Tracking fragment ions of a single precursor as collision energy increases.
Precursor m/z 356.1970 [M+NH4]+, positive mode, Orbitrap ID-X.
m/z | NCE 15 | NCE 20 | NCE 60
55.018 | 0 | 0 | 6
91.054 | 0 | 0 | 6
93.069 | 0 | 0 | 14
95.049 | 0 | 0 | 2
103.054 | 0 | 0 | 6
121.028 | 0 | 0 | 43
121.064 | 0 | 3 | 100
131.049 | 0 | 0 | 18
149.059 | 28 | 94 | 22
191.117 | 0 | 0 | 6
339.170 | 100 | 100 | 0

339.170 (C20H23N2O3+) dominates at low energy and 121.064 (C8H9O+) at high energy.
Fragments	339.170 C20H23N2O3+; 149.059 C9H9O2+; 131.049 C9H7O+; 121.064 C8H9O+; 121.028 C7H5O2+; 93.069 C7H9+
Formula	C20H22N2O3
Smiles	CCOc1ccccc1C(=O)Nc1ccc(C)c(N2CCCC2=O)c1
Name	2-ethoxy-N-[4-methyl-3-(2-oxopyrrolidin-1-yl)phenyl]benzamide
